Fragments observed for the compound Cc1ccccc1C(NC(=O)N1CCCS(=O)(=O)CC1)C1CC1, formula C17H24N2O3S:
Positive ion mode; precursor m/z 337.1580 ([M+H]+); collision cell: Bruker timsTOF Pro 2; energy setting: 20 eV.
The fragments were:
105.071 3 C8H9+
145.102 100 C11H13+
150.059 40 C5H12NO2S+
176.039 11 C6H10NO3S+
188.108 12 C12H14NO+
337.159 28 C17H25N2O3S+
